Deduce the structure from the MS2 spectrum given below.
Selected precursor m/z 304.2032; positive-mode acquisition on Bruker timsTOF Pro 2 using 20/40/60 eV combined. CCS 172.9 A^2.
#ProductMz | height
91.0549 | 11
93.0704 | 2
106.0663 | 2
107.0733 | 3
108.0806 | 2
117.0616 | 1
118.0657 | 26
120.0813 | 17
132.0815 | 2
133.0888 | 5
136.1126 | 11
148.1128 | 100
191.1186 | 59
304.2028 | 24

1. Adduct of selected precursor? [M+H]+
2. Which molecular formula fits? C17H25N3O2
3. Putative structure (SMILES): CCN(C)c1ccccc1CNC(=O)NC1CC2CCC1O2
